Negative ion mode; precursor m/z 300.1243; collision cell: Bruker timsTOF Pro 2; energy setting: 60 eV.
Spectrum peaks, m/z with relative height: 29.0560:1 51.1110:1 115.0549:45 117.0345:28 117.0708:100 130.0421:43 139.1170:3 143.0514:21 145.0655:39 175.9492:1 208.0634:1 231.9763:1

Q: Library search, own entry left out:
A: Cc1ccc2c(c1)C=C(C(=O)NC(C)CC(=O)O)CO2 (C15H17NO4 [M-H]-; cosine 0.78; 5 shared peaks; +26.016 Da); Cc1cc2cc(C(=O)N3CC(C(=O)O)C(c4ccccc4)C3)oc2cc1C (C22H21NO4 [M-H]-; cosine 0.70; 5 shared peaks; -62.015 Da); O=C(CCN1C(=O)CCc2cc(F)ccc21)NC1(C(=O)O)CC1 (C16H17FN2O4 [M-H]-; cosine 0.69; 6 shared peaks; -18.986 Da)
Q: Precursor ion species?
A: [M-H]-
Q: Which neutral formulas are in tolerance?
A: C17H19NO4 (+0.6 ppm), C9H23N3O6S (+2.7 ppm), C18H15N5 (-3.9 ppm), C15H18F3NO2 (+8.7 ppm); 32 CHNOPSFCl formulas within 10 ppm
Q: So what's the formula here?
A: C17H19NO4
Q: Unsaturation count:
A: 9
Q: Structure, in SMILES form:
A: Cc1c(C(=O)N2CCC(C)(C(=O)O)C2)oc2c(C)cccc12
Q: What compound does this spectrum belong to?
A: 1-(3,7-dimethyl-1-benzofuran-2-carbonyl)-3-methylpyrrolidine-3-carboxylic acid
